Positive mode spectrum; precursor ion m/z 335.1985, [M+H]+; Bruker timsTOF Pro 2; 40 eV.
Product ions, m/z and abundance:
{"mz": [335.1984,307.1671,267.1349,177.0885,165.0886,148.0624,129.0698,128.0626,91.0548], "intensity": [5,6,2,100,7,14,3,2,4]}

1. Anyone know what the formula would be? C19H22N6
2. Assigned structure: Cn1ncc2c(N)nc(N3CC(c4ccccc4)C4(CCC4)C3)nc21
